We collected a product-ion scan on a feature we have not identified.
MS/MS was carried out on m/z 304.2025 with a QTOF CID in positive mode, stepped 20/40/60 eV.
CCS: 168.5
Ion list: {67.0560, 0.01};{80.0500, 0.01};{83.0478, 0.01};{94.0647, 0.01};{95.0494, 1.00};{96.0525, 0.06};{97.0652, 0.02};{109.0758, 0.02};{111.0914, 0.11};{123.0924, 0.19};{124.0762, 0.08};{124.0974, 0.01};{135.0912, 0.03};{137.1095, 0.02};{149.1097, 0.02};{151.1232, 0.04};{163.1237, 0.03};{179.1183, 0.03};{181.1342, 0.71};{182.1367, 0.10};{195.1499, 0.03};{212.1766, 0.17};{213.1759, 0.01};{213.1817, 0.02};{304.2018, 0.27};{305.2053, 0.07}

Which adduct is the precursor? [M+H]+
What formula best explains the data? C17H25N3O2
Predicted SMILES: Cc1nn(C)c(C)c1C1OCCC1CNCc1ccoc1C
